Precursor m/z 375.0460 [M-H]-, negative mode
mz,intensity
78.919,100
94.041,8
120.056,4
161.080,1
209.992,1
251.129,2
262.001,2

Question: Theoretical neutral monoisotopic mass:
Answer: 376.0535
Question: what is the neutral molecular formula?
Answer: C16H17BrN4O2
Question: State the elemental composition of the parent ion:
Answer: C16H16BrN4O2-
Question: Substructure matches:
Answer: carboxylic acid; tertiary amine; benzene ring; piperazine; aryl bromide
Question: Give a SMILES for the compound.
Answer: O=C(O)c1ccc(CN2CCN(c3cnccn3)CC2)c(Br)c1
Question: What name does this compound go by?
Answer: 3-bromo-4-{[4-(pyrazin-2-yl)piperazin-1-yl]methyl}benzoic acid
Question: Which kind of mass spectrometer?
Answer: Bruker timsTOF Pro 2
Question: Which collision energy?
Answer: 40 eV
Question: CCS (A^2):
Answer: 191.1
